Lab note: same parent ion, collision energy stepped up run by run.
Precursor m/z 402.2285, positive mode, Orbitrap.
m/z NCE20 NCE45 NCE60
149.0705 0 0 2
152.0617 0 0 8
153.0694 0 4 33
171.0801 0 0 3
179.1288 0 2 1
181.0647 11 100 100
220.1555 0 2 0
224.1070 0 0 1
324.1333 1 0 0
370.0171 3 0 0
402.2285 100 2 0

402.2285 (C24H28N5O+) rules the low-energy spectrum, and 181.0647 (C13H9O+) rules the high-energy one.
1. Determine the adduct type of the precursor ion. [M+H]+
2. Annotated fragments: 181.0647 C13H9O+, 153.0694 C12H9+
3. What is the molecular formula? C24H27N5O
4. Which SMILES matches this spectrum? CCNc1cc(C)nc(N2CCN(C(=O)c3ccc(-c4ccccc4)cc3)CC2)n1
